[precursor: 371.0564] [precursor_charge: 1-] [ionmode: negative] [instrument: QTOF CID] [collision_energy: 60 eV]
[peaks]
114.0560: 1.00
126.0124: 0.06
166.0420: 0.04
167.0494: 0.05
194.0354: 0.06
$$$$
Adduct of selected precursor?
[M+Cl]-
How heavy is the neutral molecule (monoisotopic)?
336.0877
From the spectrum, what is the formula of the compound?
C16H17ClN2O4
Which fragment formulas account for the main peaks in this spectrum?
166.0420 C9H9ClN-, 126.0124 C6H5ClN-, 114.0560 C5H8NO2-
Structure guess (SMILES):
O=C(O)C1CCN(C(=O)C2CCN(c3ccc(Cl)cc3)C2=O)C1
